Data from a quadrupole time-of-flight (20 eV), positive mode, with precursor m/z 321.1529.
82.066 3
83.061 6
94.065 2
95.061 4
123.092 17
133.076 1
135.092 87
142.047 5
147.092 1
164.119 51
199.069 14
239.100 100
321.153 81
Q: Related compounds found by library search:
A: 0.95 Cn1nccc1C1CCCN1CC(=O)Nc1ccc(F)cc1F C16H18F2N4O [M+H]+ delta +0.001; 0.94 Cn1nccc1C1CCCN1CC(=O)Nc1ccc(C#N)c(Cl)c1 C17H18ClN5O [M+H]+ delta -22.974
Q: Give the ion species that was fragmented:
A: [M+H]+
Q: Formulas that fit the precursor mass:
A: C8H20ClF3N8 (+1.5 ppm), C16H18F2N4O (+2.4 ppm), C11H18F6N4 (+6.4 ppm); 35 CHNOPSFCl formulas within 10 ppm
Q: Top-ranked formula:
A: C16H18F2N4O
Q: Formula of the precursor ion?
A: C16H19F2N4O+
Q: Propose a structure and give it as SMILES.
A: Cn1nccc1C1CCCN1CC(=O)Nc1ccc(F)c(F)c1
